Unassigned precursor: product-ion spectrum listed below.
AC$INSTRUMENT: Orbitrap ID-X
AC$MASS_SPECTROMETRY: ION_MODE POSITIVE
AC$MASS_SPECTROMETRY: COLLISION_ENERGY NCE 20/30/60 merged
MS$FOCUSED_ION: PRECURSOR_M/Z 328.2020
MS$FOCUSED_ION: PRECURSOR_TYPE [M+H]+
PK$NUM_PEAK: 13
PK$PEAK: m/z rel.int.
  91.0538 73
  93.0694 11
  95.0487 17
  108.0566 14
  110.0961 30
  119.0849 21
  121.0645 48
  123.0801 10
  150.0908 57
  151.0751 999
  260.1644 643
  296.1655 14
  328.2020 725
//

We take [M+H]+, so the intact neutral weighs 328.2020 - 1.0073 = 327.1947 Da.
5 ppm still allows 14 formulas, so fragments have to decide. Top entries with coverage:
C19H25N3O2 +0.1 ppm, 99%
C12H25N9S -2.0 ppm, 92%
C16H26FN3O3 -3.4 ppm, 100%
Tied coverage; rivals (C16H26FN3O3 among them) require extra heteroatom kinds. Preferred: C19H25N3O2, +0.1 ppm, RDBE 9.
Main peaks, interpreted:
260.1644 C16H22NO2+, loss of C3H4N2
151.0751 C9H11O2+, loss of C10H15N3
150.0908 C9H12NO+, loss of C10H14N2O
121.0645 C8H9O+, loss of C11H17N3O
91.0538 C7H7+, loss of C12H19N3O2; benzyl/tropylium
Structural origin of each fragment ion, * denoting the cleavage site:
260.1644 *C1CC2CCC(C1)N2Cc1cc(OC)cc(OC)c1
151.0751 *Cc1cc(OC)cc(OC)c1
The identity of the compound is COc1cc(CN2C3CCC2CC(n2cccn2)C3)cc(OC)c1, formula C19H25N3O2.
